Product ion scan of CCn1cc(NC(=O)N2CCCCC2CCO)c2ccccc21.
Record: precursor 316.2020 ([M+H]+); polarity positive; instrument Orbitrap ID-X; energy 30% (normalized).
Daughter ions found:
95.0855 0.020;
112.1122 0.029;
128.0707 0.144;
130.1227 1.000;
156.1020 0.078;
161.1075 0.134;
186.0791 0.033;
187.0866 0.493
